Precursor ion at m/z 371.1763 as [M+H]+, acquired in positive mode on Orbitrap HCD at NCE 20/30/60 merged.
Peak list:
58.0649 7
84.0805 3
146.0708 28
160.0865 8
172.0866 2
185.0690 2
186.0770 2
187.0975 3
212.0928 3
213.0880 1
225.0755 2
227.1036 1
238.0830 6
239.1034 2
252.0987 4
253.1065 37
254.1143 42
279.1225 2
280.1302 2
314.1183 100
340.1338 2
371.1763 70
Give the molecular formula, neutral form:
C17H22N8S
Proposed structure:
CCSc1nc2ncc(-c3ccnc(N4CCN(C)CC4)n3)c(C)n2n1
